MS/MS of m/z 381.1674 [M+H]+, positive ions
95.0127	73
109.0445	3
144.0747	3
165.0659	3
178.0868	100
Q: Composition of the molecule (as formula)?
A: C19H20N6O3
Q: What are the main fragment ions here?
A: 178.0868 C10H12NO2+; 95.0127 C5H3O2+
Q: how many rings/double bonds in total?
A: 13
Q: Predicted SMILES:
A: Cn1nnnc1-c1cccc(NC(=O)C2CCCCN2C(=O)c2ccco2)c1
Q: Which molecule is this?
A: 1-(furan-2-carbonyl)-N-[3-(1-methyl-1H-1,2,3,4-tetrazol-5-yl)phenyl]piperidine-2-carboxamide
Q: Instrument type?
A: Bruker timsTOF Pro 2
Q: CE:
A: 40 eV
Q: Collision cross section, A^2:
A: 183.5
